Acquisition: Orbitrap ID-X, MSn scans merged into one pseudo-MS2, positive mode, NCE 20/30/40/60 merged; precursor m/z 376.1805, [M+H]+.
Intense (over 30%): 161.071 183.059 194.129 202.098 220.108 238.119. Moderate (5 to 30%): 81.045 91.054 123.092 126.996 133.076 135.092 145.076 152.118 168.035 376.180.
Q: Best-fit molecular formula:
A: C18H25N5O2S
Q: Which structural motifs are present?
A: amide; pyrazole; thiazole
Q: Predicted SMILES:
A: CC(=O)NCC1CCn2ncc(C(=O)Nc3ncc(C(C)(C)C)s3)c2C1
